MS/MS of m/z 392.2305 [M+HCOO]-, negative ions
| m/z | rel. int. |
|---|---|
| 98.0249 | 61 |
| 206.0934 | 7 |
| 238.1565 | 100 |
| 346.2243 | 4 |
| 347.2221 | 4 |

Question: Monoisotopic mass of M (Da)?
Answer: 347.2321
Question: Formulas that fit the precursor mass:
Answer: C18H29N5O2 (+0.5 ppm), C17H34ClN3O2 (-4.8 ppm), C16H28F3N5 (+7.5 ppm); 12 CHNOPSFCl formulas within 10 ppm
Question: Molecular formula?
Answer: C18H29N5O2
Question: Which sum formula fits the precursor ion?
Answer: C19H30N5O4-
Question: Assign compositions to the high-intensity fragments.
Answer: 346.2243 C18H28N5O2-; 238.1565 C12H20N3O2-; 206.0934 C10H12N3O2-; 98.0249 C4H4NO2-
Question: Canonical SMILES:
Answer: CCN1CCCC1CN1CC(C(=O)NCc2cnn(C)c2C)CC1=O
Question: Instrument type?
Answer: Bruker timsTOF Pro 2
Question: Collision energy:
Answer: 40 eV
Question: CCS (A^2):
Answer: 197.8
